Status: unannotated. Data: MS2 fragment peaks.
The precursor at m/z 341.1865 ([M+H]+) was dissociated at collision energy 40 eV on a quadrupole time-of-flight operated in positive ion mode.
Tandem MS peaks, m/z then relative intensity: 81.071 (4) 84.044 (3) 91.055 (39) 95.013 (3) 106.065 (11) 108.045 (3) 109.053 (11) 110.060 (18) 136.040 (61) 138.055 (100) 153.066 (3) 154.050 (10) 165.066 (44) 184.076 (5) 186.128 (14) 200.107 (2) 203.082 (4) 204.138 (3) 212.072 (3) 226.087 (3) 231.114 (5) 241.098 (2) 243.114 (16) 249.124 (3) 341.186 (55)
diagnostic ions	91.055 = benzyl/tropylium
formula	C20H24N2O3
groups	amide; alcohol; benzene ring; pyridine
smiles	Cn1cc(C(=O)N(Cc2ccccc2)CC2(O)CCCC2)ccc1=O
